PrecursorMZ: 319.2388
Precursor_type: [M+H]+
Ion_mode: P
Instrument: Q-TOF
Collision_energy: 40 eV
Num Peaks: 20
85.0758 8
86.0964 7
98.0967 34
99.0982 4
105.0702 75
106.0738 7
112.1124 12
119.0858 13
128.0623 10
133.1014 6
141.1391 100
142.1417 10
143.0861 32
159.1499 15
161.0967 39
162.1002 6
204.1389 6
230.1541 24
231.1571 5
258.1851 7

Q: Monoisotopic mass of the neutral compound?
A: 318.2307
Q: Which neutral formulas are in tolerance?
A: C19H30N2O2 (+2.5 ppm), C18H35ClO2 (-3.3 ppm), C14H28F2N6 (-8.9 ppm); 9 CHNOPSFCl formulas within 10 ppm
Q: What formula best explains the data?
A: C19H30N2O2
Q: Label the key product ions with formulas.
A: 161.0967 C11H13O+; 143.0861 C11H11+; 141.1391 C8H17N2+; 105.0702 C8H9+; 98.0967 C6H12N+
Q: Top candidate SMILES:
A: Cc1ccc(CCCC(=O)N2CCN(CC(C)(C)O)CC2)cc1
